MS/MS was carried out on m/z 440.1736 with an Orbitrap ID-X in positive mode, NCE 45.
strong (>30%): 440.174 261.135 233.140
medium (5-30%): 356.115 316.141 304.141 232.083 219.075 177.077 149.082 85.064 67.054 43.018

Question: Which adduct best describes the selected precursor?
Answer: [M+H]+
Question: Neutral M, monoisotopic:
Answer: 439.1656
Question: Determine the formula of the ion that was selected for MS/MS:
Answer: C22H23FN5O4+
Question: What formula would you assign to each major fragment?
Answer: 356.115 C17H15FN5O3+, 304.141 C14H18N5O3+, 232.083 C10H10N5O2+, 85.064 C5H9O+, 43.018 C2H3O+
Question: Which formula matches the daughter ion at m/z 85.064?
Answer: C5H9O+
Question: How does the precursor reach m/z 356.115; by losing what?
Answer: C5H8O
Question: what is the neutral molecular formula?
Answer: C22H22FN5O4
Question: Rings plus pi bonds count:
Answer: 14
Question: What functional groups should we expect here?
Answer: ketone, benzene ring, imidazole, pyrimidine, aryl fluoride
Question: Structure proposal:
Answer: Cc1cn2c3c(=O)n(CC(=O)c4ccc(F)cc4)c(=O)n(C)c3nc2n1CC1CCCO1
